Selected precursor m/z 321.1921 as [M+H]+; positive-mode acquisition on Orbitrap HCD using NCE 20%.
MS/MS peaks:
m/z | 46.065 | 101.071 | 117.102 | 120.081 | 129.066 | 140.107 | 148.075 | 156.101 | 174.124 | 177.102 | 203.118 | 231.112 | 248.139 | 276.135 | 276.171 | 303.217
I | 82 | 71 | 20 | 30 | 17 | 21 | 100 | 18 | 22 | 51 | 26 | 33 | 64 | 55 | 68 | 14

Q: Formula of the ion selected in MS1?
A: C16H25N4O3+
Q: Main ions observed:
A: 276.171 C15H22N3O2+, 248.139 C13H18N3O2+, 148.075 C9H10NO+, 101.071 C4H9N2O+, 46.065 C2H8N+
Q: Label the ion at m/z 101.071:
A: C4H9N2O+
Q: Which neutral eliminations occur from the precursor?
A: CH3NO (formamide (or NH3 + CO)) to 276.171
Q: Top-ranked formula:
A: C16H24N4O3
Q: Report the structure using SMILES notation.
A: CC(NC(=O)CNC(C)(C(N)=O)c1ccccc1)C(=O)N(C)C
